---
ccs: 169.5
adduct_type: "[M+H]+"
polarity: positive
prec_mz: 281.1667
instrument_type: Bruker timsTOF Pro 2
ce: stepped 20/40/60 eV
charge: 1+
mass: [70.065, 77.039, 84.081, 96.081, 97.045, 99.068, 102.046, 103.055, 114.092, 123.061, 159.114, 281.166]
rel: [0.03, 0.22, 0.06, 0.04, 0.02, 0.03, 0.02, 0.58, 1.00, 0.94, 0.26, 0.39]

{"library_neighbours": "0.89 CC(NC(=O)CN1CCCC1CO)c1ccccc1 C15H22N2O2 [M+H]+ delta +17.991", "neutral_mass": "280.1587", "formula": "C15H21FN2O2", "fragments": "123.061 C8H8F+, 114.092 C6H12NO+, 103.055 C8H7+", "groups": "amide, tertiary amine, benzene ring, morpholine, aryl fluoride", "smiles": "CC1CN(CC(=O)NC(C)c2ccc(F)cc2)CCO1"}
